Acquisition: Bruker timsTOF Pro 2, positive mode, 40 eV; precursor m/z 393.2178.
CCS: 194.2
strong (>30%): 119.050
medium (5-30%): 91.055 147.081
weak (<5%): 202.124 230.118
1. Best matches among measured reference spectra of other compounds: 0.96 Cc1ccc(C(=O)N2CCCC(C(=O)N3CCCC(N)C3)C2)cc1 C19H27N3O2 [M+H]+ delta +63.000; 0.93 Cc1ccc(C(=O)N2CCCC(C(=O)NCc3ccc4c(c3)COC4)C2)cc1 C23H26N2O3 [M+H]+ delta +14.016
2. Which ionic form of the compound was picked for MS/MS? [M+H]+
3. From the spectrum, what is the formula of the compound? C24H28N2O3
4. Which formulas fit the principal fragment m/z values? 202.124 C13H16NO+, 147.081 C10H11O+, 119.050 C8H7O+, 91.055 C7H7+
5. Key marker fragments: 91.055 = benzyl/tropylium
6. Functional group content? amide, benzene ring, piperidine
7. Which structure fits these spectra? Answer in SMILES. Cc1ccc(C(=O)N2CCCC(C(=O)NCCc3ccc4c(c3)CCO4)C2)cc1
8. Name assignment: N-[2-(2,3-dihydro-1-benzofuran-5-yl)ethyl]-1-(4-methylbenzoyl)piperidine-3-carboxamide
